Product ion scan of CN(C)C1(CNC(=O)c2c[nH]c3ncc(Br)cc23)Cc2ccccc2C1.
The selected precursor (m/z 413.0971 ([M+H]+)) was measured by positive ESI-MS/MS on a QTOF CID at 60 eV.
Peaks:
222.951=1.00(C8H4BrN2O+) 194.956=0.10(C7H4BrN2+) 144.033=0.05(C8H4N2O+) 129.070=0.96(C10H9+) 128.063=0.39(C10H8+) 127.055=0.18(C10H7+)
Ion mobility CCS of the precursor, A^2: 194.5
